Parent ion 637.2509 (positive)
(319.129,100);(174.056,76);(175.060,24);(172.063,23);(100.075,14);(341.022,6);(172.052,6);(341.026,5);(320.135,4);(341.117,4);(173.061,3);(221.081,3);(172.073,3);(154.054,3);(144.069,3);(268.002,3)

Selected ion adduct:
[2M+H]+
Molecular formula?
C16H18N2O5
Annotate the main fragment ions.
319.129 C16H19N2O5+, 174.056 C10H8NO2+, 172.063 C10H8N2O+, 154.054 C10H6N2+, 100.075 C5H10NO+
Give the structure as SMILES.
COc1ccc2[nH]c(C(=O)N3CCC(OC)(C(=O)O)C3)cc2c1
Any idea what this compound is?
3-methoxy-1-(5-methoxy-1H-indole-2-carbonyl)pyrrolidine-3-carboxylic acid
MS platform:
Bruker timsTOF Pro 2
CE:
40 eV
Collision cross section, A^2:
238.0
